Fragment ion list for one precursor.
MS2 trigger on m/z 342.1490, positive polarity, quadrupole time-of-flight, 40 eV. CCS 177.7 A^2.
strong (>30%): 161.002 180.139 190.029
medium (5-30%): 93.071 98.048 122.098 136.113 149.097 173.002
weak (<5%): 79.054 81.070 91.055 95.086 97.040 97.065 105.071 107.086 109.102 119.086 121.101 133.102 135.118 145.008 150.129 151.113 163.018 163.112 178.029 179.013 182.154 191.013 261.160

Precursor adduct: [M+H]+. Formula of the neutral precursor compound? C15H23N3O4S. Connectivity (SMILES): C1CCC2C1C1(CCOCC1)CN2S(=O)(=O)c1c(N)noc1C.
